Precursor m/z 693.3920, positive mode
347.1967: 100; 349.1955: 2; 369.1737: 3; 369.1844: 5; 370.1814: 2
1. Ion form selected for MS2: [2M+Na]+
2. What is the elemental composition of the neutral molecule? C18H26FN3O2
3. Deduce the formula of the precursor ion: C36H52F2N6NaO4+
4. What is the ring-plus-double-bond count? 7
5. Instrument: Bruker timsTOF Pro 2
6. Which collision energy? 20 eV
7. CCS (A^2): 263.1
